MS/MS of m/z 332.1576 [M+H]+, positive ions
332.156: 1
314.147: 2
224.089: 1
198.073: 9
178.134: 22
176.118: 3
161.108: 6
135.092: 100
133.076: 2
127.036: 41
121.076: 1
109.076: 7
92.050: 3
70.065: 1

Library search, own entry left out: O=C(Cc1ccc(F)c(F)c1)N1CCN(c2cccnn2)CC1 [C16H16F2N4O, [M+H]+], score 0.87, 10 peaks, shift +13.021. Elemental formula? C18H19F2N3O. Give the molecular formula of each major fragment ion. 178.134 C10H16N3+, 135.092 C8H11N2+, 127.036 C7H5F2+. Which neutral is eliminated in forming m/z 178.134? C8H4F2O. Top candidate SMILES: Cc1ccnc(N2CCN(C(=O)Cc3ccc(F)c(F)c3)CC2)c1. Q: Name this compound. 2-(3,4-difluorophenyl)-1-[4-(4-methylpyridin-2-yl)piperazin-1-yl]ethan-1-one. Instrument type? Bruker timsTOF Pro 2. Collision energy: 40 eV. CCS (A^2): 166.9.
